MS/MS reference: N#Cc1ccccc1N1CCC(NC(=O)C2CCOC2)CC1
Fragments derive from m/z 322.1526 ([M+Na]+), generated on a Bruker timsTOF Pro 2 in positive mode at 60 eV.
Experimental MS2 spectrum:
67.0538:138 77.0392:369 79.0536:68 80.0502:71 91.0548:61 94.0288:134 96.0084:999 97.0656:310
CCS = 173.8
